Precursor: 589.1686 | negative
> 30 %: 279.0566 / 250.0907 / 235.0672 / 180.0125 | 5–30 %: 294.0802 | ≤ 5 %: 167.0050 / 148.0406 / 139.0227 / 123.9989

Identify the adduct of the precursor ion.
[2M-H]-
exact_mass_neutral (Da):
295.0878
What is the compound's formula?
C14H17NO4S
MS2 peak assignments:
294.0802 C14H16NO4S-; 250.0907 C13H16NO2S-; 180.0125 C8H6NO2S-
Known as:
1-(4-methanesulfinylbenzoyl)-3-methylpyrrolidine-3-carboxylic acid
Structure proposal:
CS(=O)c1ccc(C(=O)N2CCC(C)(C(=O)O)C2)cc1
MS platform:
Bruker timsTOF Pro 2
Which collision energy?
60 eV
Collision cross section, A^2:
233.1
